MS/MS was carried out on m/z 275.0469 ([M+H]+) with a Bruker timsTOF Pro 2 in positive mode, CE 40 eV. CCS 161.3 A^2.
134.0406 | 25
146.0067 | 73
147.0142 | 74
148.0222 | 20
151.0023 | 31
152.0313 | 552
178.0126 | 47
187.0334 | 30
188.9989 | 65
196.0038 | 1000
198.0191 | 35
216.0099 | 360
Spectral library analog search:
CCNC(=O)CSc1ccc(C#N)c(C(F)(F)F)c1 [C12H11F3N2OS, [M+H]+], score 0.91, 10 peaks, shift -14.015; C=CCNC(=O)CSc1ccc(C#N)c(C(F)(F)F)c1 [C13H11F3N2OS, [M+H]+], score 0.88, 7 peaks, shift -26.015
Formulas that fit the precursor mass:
C8H10F4N2O2S (-1.1 ppm), C11H9F3N2OS (+3.1 ppm), C8H8ClFN6O2 (+5.5 ppm); 50 CHNOPSFCl formulas within 10 ppm
What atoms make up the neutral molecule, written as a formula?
C11H9F3N2OS
What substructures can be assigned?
amide, nitrile, thioether, benzene ring, trifluoromethyl
Write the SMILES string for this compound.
FC(F)(F)c1cc(SCC(=O)NC)ccc1C#N
